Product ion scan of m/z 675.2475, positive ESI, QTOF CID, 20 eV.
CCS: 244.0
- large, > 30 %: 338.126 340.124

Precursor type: [2M+H]+
Which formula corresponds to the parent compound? C16H20ClN3O3
Main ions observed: 338.126 C16H21ClN3O3+
